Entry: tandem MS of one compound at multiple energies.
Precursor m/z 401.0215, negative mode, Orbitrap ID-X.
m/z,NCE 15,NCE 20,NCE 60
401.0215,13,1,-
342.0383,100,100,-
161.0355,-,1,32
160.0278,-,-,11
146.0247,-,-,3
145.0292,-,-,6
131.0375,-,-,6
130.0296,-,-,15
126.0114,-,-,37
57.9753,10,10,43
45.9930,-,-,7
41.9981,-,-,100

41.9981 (CNO-) becomes the base peak at high energy, while 342.0383 (C15H9ClN5O3-) holds that role at low energy.
{"adduct": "[M-H]-", "fragments": "342.0383 C15H9ClN5O3-; 57.9753 CNS-; 41.9981 CNO-", "formula": "C16H11ClN6O3S", "smiles": "NC(=S)n1[nH]c(-c2ccc([N+](=O)[O-])cc2)c(N=Nc2cccc(Cl)c2)c1=O"}
